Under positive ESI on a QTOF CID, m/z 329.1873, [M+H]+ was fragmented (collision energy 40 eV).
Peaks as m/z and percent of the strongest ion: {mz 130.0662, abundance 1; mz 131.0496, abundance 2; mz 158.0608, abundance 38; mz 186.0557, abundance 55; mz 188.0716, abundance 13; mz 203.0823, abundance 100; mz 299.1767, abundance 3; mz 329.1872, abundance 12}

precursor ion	C19H25N2O3+
formula	C19H24N2O3
rdbe	9
name	N-(1-cyclopropyl-3-hydroxy-2,2-dimethylpropyl)-6-hydroxy-2-methylquinoline-3-carboxamide
smiles	C(NC(=O)c1cc2cc(O)ccc2nc1C)(C1CC1)C(C)(C)CO
